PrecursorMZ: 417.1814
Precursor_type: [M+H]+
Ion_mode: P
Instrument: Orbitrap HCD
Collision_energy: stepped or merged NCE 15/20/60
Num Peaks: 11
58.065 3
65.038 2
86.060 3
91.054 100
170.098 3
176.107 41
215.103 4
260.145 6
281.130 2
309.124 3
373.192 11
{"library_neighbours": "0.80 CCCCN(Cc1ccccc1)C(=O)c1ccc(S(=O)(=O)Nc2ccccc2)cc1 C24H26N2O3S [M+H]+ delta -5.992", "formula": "C22H25FN2O5", "fragments": "373.192 C21H26FN2O3+; 176.107 C11H14NO+; 91.054 C7H7+", "diagnostic_ions": "91.054 = benzyl/tropylium", "groups": "amide; alcohol; carbamate; benzene ring; pyrrolidine; aryl fluoride", "smiles": "CN(CCOc1ccccc1F)C(=O)C1CC(O)CN1C(=O)OCc1ccccc1"}
